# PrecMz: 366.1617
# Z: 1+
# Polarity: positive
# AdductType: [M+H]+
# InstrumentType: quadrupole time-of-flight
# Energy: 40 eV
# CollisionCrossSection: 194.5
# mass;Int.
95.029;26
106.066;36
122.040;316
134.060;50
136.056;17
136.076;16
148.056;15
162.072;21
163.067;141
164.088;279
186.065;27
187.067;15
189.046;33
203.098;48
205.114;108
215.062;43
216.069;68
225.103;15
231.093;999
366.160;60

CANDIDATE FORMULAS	C21H20FN3O2 (+1.3 ppm), C9H26F2N7O2PS (-8.3 ppm), C19H28NO2PS (-9.3 ppm); 75 CHNOPSFCl formulas within 10 ppm
FORMULA	C21H20FN3O2
FRAGMENTS	231.093 C13H12FN2O+; 216.069 C12H9FN2O+; 215.062 C12H8FN2O+; 205.114 C12H14FN2+; 203.098 C12H12FN2+; 163.067 C9H8FN2+; 134.060 C8H8NO+; 106.066 C7H8N+
SMILES	CC(C)c1c(C(=O)Nc2ccc3c(c2)COC3)cnn1-c1ccc(F)cc1
